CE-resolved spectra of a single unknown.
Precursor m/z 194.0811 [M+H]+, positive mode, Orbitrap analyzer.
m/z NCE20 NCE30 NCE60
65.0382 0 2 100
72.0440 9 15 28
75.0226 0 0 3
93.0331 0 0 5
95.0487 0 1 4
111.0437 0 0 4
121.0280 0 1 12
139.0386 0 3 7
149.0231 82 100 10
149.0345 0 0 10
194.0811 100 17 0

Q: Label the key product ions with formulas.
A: 149.0231 C8H5O3+, 121.0280 C7H5O2+, 72.0440 C3H6NO+
Q: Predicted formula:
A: C10H11NO3
Q: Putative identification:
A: 4-(dimethylcarbamoyl)benzoic Acid
Q: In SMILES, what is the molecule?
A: CN(C)C(=O)c1ccc(C(=O)O)cc1
